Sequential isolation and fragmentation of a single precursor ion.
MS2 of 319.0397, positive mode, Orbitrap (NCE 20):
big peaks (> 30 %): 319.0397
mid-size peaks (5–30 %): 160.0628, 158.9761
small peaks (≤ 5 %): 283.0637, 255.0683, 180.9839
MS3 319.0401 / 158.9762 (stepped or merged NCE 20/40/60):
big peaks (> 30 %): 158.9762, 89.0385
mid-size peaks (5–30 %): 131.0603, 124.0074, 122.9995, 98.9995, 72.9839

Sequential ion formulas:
C16H13Cl2N2O+, minus C9H8N2O gives C7H5Cl2+
Question: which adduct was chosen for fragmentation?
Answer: [M+H]+
Question: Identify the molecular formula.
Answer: C16H12Cl2N2O
Question: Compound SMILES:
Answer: Clc1cccc(Cl)c1Cn1c(=O)c(C)nc2ccccc21
